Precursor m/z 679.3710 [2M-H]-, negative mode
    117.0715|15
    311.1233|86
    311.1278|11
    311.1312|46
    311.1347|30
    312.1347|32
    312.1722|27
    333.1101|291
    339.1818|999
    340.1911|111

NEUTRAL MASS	340.1899
FORMULA	C19H24N4O2
SMILES	O=C(O)C1CN(Cc2nnc3n2CCCCC3)CC1c1ccccc1
INSTRUMENT	Bruker timsTOF Pro 2
COLLISION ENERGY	20/40/60 eV combined
CCS	256.9
